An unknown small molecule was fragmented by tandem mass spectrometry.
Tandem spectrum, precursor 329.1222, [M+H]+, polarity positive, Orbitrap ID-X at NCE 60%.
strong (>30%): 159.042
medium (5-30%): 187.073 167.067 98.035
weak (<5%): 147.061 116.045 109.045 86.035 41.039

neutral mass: 328.1147
precursor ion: C14H16F3N4O2+
fragments: 187.073 C10H10F3+, 167.067 C10H9F2+, 98.035 C3H4N3O+
formula: C14H15F3N4O2
rdbe: 8
groups: amide, benzene ring, trifluoromethyl
smiles: CC(C)(C(=O)NCc1n[nH]c(=O)[nH]1)c1cccc(C(F)(F)F)c1
name: 2-methyl-N-[(5-oxo-4,5-dihydro-1H-1,2,4-triazol-3-yl)methyl]-2-[3-(trifluoromethyl)phenyl]propanamide
